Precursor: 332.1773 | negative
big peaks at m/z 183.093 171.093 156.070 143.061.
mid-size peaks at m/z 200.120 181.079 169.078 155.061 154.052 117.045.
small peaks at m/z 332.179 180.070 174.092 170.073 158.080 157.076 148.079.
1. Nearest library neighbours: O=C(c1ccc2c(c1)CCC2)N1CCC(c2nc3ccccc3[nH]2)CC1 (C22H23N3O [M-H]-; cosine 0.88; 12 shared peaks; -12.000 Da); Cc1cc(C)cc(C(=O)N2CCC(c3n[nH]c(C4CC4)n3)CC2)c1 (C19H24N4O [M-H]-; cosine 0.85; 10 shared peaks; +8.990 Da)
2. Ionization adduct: [M-H]-
3. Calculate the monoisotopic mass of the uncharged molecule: 333.1841
4. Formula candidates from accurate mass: C15H28ClF4N (-0.2 ppm), C21H23N3O (+1.4 ppm), C19H28NO2P (-3.6 ppm), C10H25F2N5O5 (+6.6 ppm), C10H23N9O4 (-8.2 ppm); 26 CHNOPSFCl formulas within 10 ppm
5. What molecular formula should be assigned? C21H23N3O
6. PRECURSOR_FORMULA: C21H22N3O-
7. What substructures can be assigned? amide; benzene ring; piperidine; imidazole
8. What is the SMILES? Cc1ccc(C(=O)N2CCC(c3nc4ccccc4[nH]3)CC2)c(C)c1
9. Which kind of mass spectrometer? Bruker timsTOF Pro 2
10. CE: 60 eV
11. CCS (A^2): 191.5
